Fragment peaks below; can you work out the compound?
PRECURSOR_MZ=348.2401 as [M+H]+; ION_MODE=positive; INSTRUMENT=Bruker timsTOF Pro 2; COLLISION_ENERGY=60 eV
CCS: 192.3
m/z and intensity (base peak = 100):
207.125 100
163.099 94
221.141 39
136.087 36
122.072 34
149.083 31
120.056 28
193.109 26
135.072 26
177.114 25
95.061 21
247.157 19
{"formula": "C18H29N5O2", "smiles": "CC1CN(C2CCOCC2)CCN1c1ccnc(N2CCOCC2)n1"}
